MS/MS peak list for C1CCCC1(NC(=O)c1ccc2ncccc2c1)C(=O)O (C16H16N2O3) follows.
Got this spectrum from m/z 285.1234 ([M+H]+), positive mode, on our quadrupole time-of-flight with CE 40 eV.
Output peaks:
[128.050,3] C9H6N+,[129.058,27] C9H7N+,[130.065,15] C9H8N+,[155.061,2] C10H7N2+,[156.045,8] C10H6NO+,[158.061,13] C10H8NO+,[173.071,80] C10H9N2O+,[174.055,4],[211.124,11] C14H15N2+,[237.104,2] C15H13N2O+,[239.118,100] C15H15N2O+,[241.134,6] C15H17N2O+,[285.124,3] C16H17N2O3+
CCS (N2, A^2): 172.8
